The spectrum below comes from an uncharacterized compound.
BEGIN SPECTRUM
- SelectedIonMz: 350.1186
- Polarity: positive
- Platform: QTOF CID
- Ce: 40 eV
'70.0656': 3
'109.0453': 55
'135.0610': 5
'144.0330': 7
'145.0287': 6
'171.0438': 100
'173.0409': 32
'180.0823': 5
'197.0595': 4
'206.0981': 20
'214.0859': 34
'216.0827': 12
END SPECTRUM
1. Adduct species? [M+H]+
2. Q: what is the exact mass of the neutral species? 349.1106
3. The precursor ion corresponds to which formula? C16H18ClFN5O+
4. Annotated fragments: 214.0859 C8H13ClN5+; 206.0981 C12H13FNO+; 180.0823 C10H11FNO+; 109.0453 C7H6F+
5. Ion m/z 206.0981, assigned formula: C12H13FNO+
6. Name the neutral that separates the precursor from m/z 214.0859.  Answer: C8H5FO
7. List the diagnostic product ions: 109.0453 = fluorobenzyl
8. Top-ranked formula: C16H17ClFN5O
9. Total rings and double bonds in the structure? 10
10. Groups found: amide; aniline nitrogen; benzene ring; piperazine; pyrimidine; aryl fluoride; aryl chloride
11. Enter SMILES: c1cccc(CC(=O)N2CCN(c3ncnc(N)c3Cl)CC2)c1F
